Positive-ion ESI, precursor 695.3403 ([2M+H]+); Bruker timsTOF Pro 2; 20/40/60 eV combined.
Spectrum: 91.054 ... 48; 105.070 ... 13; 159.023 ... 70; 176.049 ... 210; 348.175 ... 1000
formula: C18H25N3O2S
smiles: Cc1nc(S(=O)(=O)NCC2(c3ccccc3)CCCCC2)cn1C
